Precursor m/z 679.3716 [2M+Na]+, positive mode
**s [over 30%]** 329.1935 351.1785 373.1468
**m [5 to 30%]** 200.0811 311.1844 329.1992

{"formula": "C18H24N4O2", "groups": "alcohol; urea; benzene ring; pyrrolidine; pyrazole", "smiles": "CCC1(CO)CCCN1C(=O)Nc1cn(C)nc1-c1ccccc1", "instrument": "Bruker timsTOF Pro 2", "collision_energy": "60 eV", "ccs": "245.6"}
